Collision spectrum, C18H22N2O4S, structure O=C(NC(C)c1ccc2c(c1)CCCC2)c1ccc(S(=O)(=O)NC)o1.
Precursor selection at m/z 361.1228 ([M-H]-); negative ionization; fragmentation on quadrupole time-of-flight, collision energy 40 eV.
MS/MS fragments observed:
81.020	100
144.983	97
253.109	51
76.968	40
160.007	36
93.996	31
282.135	25
132.012	8
Ion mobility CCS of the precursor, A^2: 199.3
